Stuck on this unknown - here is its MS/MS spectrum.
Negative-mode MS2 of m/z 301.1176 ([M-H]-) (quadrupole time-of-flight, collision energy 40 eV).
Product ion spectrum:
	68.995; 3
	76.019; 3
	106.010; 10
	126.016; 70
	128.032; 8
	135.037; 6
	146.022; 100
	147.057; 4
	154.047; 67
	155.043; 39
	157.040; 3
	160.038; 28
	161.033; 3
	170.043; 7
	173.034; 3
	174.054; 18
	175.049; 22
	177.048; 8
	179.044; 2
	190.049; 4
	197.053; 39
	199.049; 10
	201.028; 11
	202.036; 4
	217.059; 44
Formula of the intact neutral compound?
C14H17F3N2O2
Report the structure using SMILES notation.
O=C(CC1(O)CCCC1)NCc1cccc(C(F)(F)F)n1
